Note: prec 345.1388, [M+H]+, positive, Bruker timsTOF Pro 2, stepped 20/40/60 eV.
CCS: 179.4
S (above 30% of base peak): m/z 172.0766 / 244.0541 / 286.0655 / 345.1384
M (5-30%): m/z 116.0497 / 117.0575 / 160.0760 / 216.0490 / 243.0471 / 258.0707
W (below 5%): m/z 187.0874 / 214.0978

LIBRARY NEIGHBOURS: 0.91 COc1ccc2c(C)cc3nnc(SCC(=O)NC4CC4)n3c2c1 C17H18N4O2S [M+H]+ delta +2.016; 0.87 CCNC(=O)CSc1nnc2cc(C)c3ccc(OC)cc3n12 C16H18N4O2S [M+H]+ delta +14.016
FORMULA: C17H20N4O2S
FRAGMENTS: 286.0655 C14H12N3O2S+, 258.0707 C13H12N3OS+, 244.0541 C12H10N3OS+, 214.0978 C12H12N3O+
SMILES: COc1ccc2c(C)cc3nnc(SCC(=O)NC(C)C)n3c2c1
